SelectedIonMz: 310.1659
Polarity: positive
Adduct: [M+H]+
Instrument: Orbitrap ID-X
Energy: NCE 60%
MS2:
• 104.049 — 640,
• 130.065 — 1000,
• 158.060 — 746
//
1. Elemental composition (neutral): C17H19N5O
2. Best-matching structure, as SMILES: c1ccc(-c2ncc(CN3CCCC(n4cncn4)C3)o2)cc1
